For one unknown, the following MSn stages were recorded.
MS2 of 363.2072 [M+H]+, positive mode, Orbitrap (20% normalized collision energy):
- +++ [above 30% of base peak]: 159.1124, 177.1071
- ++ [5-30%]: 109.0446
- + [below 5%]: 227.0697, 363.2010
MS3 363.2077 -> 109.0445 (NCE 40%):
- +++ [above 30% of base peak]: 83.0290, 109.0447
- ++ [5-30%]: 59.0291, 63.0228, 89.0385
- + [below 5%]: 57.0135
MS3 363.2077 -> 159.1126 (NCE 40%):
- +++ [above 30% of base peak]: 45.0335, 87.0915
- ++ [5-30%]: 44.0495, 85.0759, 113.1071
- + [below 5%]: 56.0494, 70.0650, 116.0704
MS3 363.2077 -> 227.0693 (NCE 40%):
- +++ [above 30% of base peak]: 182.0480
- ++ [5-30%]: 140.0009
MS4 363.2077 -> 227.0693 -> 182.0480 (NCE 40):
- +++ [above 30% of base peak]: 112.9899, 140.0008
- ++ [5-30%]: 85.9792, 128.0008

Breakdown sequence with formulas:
C20H28FN2O3+ -(C13H22N2O3)-> C7H6F+
C20H28FN2O3+ -(C13H13FO)-> C7H15N2O2+
Assigned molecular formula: C20H27FN2O3. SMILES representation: CC(O)C(=O)N1CCN(C(=O)C2(c3ccc(F)cc3)CCCCC2)CC1.
